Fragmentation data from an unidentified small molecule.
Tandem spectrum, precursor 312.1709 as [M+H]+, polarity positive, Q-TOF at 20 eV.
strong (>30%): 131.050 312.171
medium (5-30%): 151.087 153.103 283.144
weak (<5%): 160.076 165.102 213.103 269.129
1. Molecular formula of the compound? C18H21N3O2
2. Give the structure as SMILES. O1CCC(CNCc2cc3ccccc3o2)C1c1ccnn1C
